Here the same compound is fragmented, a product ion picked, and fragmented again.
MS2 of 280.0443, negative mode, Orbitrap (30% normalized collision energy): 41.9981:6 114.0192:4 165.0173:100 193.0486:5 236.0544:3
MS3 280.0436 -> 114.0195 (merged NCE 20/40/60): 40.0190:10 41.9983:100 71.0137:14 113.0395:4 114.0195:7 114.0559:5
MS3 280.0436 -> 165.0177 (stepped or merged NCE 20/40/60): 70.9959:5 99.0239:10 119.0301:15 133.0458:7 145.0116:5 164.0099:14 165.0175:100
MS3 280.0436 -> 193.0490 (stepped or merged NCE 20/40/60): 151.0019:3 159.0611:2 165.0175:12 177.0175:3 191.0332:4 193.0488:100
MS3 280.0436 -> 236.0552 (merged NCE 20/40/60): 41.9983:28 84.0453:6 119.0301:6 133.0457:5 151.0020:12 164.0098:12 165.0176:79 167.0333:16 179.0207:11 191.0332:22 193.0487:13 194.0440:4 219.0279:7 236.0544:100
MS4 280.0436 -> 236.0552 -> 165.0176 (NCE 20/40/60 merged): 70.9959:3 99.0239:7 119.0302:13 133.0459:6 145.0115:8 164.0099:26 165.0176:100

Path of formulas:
C13H11FNO3S- -(C9H7FS)-> C4H4NO3-
C13H11FNO3S- -(C4H5NO3)-> C9H6FS-
C13H11FNO3S- -(CO2)-> C12H11FNOS- -(C3H5NO)-> C9H6FS-
Question: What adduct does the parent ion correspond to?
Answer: [M-H]-
Question: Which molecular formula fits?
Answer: C13H12FNO3S
Question: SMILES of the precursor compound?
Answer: Cc1c(C(=O)NC(C)C(=O)O)sc2ccc(F)cc12
